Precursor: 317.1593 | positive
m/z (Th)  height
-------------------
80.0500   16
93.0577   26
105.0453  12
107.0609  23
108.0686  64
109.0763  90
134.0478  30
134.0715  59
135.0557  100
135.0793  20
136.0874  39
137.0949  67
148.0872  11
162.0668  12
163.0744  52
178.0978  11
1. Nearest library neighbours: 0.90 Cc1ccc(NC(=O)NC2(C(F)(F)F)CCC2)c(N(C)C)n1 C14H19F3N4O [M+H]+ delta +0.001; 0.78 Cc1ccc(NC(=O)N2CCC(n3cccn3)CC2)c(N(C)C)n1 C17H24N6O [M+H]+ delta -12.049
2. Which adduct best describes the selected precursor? [M+H]+
3. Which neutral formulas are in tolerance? C12H24F3N2O2P (-2.3 ppm), C14H19F3N4O (+2.9 ppm), C12H16N10O (+3.7 ppm); 37 CHNOPSFCl formulas within 10 ppm
4. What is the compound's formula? C14H19F3N4O
5. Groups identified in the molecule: urea; pyridine; trifluoromethyl
6. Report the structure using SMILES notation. CN(C)c1nc(C)ccc1NC(=O)NCC1CC1C(F)(F)F
7. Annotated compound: rac-1-[2-(dimethylamino)-6-methylpyridin-3-yl]-3-{[(1R,2R)-2-(trifluoromethyl)cyclopropyl]methyl}urea
8. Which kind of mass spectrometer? Bruker timsTOF Pro 2
9. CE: 60 eV
